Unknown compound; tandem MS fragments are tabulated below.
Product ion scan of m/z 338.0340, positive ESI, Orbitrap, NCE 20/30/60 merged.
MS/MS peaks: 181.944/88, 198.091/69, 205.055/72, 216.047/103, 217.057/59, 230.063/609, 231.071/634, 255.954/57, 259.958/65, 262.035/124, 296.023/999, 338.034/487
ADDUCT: [M+H]+
NEUTRAL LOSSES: C2H2O (ketene) to 296.023
FORMULA: C15H15NO2S3
NAME: 5-Acetyl-7-methoxy-4,4-dimethyl-4,5-dihydro-1H-[1,2]dithiolo[3,4-c]quinoline-1-thione
SMILES: COc1ccc2c(c1)N(C(C)=O)C(C)(C)c1ssc(=S)c1-2
